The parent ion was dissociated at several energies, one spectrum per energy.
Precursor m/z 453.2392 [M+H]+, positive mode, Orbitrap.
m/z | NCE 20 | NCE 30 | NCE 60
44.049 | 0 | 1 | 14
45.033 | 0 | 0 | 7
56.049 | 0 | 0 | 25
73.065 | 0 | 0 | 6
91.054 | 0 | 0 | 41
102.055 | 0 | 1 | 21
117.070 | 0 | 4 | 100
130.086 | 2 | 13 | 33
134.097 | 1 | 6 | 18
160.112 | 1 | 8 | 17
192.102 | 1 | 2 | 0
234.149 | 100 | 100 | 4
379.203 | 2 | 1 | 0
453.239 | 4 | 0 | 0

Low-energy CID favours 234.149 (C14H20NO2+), whereas high-energy CID favours 117.070 (C9H9+).
{"fragments": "234.149 C14H20NO2+, 160.112 C11H14N+, 134.097 C9H12N+, 130.086 C6H12NO2+, 117.070 C9H9+, 102.055 C4H8NO2+, 91.054 C7H7+, 56.049 C3H6N+", "formula": "C26H32N2O5", "class": "Peptidomimetics / Peptoid-peptide hybrids", "smiles": "CCOC(=O)C(CCc1ccccc1)NC(C)C(=O)N(CC(=O)O)C1Cc2ccccc2C1", "name": "Delapril"}
